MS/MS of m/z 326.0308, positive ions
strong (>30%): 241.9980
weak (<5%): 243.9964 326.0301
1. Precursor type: [M+H]+
2. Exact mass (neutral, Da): 325.0226
3. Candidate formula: C13H13BrFN3O
4. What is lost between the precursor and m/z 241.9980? C3H4N2O
5. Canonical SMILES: Cc1nnc(CN2CCc3c(Br)ccc(F)c3C2)o1
6. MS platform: Bruker timsTOF Pro 2
7. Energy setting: 20 eV
8. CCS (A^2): 163.4
